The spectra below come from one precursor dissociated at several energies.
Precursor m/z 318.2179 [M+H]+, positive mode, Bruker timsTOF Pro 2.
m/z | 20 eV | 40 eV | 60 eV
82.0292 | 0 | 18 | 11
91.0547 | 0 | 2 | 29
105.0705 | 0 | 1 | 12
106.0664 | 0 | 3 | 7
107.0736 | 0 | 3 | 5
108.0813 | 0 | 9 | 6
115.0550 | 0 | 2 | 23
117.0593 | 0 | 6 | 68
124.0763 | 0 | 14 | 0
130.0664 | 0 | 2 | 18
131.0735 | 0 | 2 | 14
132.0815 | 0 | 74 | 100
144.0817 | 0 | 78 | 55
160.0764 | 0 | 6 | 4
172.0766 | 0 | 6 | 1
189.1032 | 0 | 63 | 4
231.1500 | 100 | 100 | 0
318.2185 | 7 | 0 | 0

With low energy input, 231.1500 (C14H19N2O+) is the prominent product ion; with high energy input, 132.0815 (C9H10N+) is.
{"formula": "C18H27N3O2", "name": "3-({2-[(morpholin-4-yl)methyl]phenyl}amino)-1-(propan-2-yl)pyrrolidin-2-one", "smiles": "CC(C)N1CCC(Nc2ccccc2CN2CCOCC2)C1=O"}
